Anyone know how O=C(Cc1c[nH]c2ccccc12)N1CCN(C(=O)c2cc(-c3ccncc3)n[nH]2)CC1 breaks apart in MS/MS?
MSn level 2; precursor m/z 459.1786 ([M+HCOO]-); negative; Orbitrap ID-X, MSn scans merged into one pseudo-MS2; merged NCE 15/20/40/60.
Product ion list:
413.1730 → 100
256.1198 → 39
144.0561 → 33
66.0344 → 22
170.0719 → 7
41.9980 → 7
213.0776 → 7
199.0870 → 5
242.0931 → 3
